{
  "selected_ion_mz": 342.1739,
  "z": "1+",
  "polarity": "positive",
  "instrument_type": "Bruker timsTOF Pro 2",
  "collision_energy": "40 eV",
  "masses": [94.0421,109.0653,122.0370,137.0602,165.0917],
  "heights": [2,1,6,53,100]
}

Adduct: [M+H]+
Formula: C17H27NO4S
Smiles: CCOc1cc(CN2CCC(C)(C)S(=O)(=O)CC2)ccc1OC
